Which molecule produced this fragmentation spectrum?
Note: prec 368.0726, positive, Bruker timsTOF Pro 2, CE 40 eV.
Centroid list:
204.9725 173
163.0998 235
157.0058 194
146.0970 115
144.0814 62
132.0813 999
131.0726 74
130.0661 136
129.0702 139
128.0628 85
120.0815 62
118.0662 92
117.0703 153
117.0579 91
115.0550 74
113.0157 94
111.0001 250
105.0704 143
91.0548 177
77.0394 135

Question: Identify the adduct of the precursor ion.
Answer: [M+H]+
Question: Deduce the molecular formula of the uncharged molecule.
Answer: C17H18ClNO4S
Question: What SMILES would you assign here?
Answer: COc1cc(Cl)ccc1S(=O)(=O)N1CCOC(c2ccccc2)C1
